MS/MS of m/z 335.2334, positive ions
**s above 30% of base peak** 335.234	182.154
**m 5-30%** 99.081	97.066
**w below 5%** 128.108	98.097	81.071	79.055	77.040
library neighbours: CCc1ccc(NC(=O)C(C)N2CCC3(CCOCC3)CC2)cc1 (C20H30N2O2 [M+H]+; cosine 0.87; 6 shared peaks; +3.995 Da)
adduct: [M+H]+
formula: C19H30N2O3
rdbe: 6
smiles: COc1cc(NC2CCN(CC3CCOCC3)CC2)cc(OC)c1
name: N-(3,5-dimethoxyphenyl)-1-[(oxan-4-yl)methyl]piperidin-4-amine
instrument: Bruker timsTOF Pro 2
collision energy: stepped 20/40/60 eV
ccs: 186.8
